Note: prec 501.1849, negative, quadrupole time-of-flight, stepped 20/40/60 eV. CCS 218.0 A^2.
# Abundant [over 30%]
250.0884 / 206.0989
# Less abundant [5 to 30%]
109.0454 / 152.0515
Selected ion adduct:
[2M-H]-
Neutral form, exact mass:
251.0958
MolecularFormula:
C13H14FNO3
Identify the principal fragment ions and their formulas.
250.0884 C13H13FNO3-, 206.0989 C12H13FNO-, 152.0515 C8H7FNO-, 109.0454 C7H6F-
Q: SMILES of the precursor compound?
Cc1ccc(C(=O)N2CCC(C(=O)O)C2)cc1F
